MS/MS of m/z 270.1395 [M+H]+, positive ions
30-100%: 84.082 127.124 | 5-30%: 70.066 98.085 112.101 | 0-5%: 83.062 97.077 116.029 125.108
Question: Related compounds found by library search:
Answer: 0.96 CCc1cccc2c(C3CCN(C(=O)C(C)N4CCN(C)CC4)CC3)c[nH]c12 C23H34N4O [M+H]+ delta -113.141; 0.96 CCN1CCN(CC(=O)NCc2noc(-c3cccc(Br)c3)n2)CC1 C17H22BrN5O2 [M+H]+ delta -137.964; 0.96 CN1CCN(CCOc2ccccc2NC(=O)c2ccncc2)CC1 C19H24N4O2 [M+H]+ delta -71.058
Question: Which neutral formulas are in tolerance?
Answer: C10H24ClN3OS (-2.4 ppm), C12H25Cl2NO (+3.4 ppm), C11H19N5OS (+4.4 ppm), C8H23N5OS2 (-8.1 ppm); 16 CHNOPSFCl formulas within 10 ppm
Question: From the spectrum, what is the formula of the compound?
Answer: C11H19N5OS
Question: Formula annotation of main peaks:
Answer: 127.124 C7H15N2+; 112.101 C6H12N2+; 98.085 C5H10N2+; 97.077 C5H9N2+; 84.082 C5H10N+; 70.066 C4H8N+
Question: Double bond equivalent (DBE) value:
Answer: 5
Question: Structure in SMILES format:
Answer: CCN1CCN(CC(=O)Nc2nnc(C)s2)CC1
Question: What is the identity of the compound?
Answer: 2-(4-ethylpiperazin-1-yl)-N-(5-methyl-1,3,4-thiadiazol-2-yl)acetamide
Question: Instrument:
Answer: Bruker timsTOF Pro 2
Question: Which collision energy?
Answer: 40 eV
Question: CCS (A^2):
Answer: 162.2
